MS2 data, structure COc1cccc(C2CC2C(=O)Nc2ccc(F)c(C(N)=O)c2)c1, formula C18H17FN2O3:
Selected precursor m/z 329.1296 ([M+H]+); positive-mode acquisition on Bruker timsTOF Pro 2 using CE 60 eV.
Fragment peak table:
# m/z  I(rel)  Annotation
91.0544  54  C7H7+
104.0623  17  C8H8+
110.0404  21  C6H5FN+
115.0545  79  C9H7+
127.0551  29
128.0618  19  C10H8+
131.0496  94  C9H7O+
132.0567  59  C9H8O+
142.0418  26  C10H6O+
144.0575  32
160.0526  100
CCS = 169.7
